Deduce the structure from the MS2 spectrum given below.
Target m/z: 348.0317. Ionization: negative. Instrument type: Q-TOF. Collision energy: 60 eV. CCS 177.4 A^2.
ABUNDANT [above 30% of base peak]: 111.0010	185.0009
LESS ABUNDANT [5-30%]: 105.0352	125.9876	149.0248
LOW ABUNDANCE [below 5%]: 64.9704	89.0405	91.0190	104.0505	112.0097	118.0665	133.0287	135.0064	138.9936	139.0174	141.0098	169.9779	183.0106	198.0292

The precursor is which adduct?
[M-H]-
Formula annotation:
C13H16ClNO6S
Give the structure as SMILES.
CCC(C(=O)O)N(C)S(=O)(=O)c1ccc(C(=O)OC)c(Cl)c1
